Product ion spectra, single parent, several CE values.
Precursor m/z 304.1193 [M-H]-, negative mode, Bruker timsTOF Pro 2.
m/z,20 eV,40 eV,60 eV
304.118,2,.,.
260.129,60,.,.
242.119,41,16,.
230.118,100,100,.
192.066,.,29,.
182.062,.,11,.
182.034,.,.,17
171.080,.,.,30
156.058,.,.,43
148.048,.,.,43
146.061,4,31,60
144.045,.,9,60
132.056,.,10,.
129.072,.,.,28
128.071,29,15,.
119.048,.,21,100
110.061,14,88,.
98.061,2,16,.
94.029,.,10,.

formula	C16H19NO5
smiles	O=C(CC1CCCO1)NC(C(=O)O)c1ccc2c(c1)CCO2
